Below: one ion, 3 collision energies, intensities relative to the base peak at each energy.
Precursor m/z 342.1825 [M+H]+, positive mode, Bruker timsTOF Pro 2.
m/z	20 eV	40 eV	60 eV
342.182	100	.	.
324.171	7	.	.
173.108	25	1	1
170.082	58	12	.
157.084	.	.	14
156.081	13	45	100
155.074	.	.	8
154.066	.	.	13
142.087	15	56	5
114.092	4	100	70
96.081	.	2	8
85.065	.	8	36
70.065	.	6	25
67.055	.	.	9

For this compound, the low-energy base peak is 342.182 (C19H24N3O3+) and the high-energy base peak is 156.081 (C11H10N+).
For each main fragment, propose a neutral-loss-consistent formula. 173.108 C11H13N2+, 170.082 C8H12NO3+, 156.081 C11H10N+, 154.066 C11H8N+, 142.087 C7H12NO2+, 114.092 C6H12NO+, 85.065 C5H9O+, 70.065 C4H8N+
Chemical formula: C19H23N3O3
Putative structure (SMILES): O=C(CN1CCCCC(O)C1=O)NCCc1cccc2cccnc12
